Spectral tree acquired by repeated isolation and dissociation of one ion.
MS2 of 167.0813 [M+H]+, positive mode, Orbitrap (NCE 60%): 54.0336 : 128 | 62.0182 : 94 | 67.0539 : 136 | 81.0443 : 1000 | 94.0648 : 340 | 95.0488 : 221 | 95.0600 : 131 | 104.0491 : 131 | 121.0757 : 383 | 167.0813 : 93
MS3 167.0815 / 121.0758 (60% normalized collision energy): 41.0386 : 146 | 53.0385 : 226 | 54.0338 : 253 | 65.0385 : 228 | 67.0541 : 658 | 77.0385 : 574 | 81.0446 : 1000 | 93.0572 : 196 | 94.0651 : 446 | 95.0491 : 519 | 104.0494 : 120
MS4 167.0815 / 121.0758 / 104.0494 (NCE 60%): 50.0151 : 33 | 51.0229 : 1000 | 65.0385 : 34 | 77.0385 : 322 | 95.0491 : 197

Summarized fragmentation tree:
C8H11N2O2+, minus CH2O2 gives C7H9N2+, minus H3N gives C7H6N+
{"formula": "C8H10N2O2", "smiles": "C1(C(=O)O)CCn2cncc2C1"}
